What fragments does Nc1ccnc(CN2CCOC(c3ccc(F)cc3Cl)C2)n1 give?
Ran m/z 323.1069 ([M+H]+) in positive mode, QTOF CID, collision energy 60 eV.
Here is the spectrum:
69.0457|10%
81.0456|21%
96.0565|21%
101.0395|11%
108.0565|11%
109.0642|100%
121.0454|8% "C8H6F+"
122.0723|9%
135.0653|7% "C6H7N4+"
136.0559|7% "C8H7FN+"
143.0067|24% "C7H5ClF+"
148.0568|85% "C9H7FN+"
157.0218|7% "C8H7ClF+"
162.0718|12% "C10H9FN+"
182.0171|12% "C9H6ClFN+"
184.0329|13% "C9H8ClFN+"
Ion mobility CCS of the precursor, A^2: 173.2
